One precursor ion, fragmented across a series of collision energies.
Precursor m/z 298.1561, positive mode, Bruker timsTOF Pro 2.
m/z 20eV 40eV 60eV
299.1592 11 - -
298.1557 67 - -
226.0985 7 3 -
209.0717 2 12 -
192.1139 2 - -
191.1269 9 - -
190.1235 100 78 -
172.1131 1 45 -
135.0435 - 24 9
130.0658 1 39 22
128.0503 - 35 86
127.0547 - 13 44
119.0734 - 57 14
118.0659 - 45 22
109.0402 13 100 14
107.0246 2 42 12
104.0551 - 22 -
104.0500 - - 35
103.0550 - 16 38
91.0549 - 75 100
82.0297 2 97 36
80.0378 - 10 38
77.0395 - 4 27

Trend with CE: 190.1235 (C12H16NO+) dominant early, 91.0549 (C7H7+) dominant late.
{"adduct": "[M+H]+", "formula": "C17H19N3O2", "smiles": "CC1(C)COC(c2ccccc2)CN1C(=O)c1cncnc1"}
